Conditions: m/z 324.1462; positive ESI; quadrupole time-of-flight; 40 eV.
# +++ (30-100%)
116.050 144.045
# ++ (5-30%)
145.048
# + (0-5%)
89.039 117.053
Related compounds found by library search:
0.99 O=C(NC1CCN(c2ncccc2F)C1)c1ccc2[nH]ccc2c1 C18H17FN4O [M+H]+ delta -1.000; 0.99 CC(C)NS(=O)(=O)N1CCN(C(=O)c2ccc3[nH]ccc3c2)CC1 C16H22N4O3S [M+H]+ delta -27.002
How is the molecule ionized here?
[M+H]+
Give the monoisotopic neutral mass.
323.1382
Neutral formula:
C17H17N5O2
Give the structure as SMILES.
Cn1cc(N2CCC(NC(=O)c3ccc4cc[nH]c4c3)C2=O)cn1
